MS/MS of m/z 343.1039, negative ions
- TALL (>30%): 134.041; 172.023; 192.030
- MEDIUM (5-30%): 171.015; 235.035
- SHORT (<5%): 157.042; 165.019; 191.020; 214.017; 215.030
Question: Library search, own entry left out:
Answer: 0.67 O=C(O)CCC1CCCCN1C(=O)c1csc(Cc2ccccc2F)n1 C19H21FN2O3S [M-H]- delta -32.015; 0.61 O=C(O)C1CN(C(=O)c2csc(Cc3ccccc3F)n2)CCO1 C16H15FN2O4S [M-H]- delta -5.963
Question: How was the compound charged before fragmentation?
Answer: [M-H]-
Question: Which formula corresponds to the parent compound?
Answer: C17H17FN4OS
Question: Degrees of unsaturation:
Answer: 11
Question: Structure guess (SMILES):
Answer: Cn1nccc1CCNC(=O)c1cnc(Cc2ccccc2F)s1
Question: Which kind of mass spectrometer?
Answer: Bruker timsTOF Pro 2
Question: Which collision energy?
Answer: 40 eV
Question: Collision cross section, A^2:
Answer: 188.4
